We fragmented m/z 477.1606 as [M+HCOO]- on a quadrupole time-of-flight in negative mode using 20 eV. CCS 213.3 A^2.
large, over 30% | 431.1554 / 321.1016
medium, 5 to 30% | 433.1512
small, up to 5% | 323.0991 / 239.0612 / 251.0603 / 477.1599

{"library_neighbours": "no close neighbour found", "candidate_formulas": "C32H20N2 (-0.6 ppm), C23H26ClFN2O3 (+1.8 ppm), C13H27ClF2N8O2S (-2.4 ppm), C20H30Cl2F4O (+3.3 ppm), C11H23ClF6N8O (+8.4 ppm); 196 CHNOPSFCl formulas within 10 ppm", "formula": "C23H26ClFN2O3", "fragments": "431.1554 C23H25ClFN2O3-; 321.1016 C16H18ClN2O3-", "smiles": "O=C(NC1CCOC1c1ccc(Cl)cc1)N1CCC(O)(Cc2ccc(F)cc2)CC1", "name": "rac-N-[(2R,3S)-2-(4-chlorophenyl)oxolan-3-yl]-4-[(4-fluorophenyl)methyl]-4-hydroxypiperidine-1-carboxamide"}
